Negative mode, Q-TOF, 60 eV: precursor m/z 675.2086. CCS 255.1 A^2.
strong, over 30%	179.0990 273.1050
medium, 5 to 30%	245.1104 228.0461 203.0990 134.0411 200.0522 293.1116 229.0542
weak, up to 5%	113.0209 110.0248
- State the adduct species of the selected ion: [2M-H]-
- Deduce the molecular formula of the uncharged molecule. C16H16F2N2O4
- Assign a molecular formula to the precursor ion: C32H31F4N4O8-
- Structure, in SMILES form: CN(C)C(CNC(=O)c1cc(C(=O)O)co1)c1c(F)cccc1F
- Identity: 5-{[2-(2,6-difluorophenyl)-2-(dimethylamino)ethyl]carbamoyl}furan-3-carboxylic acid
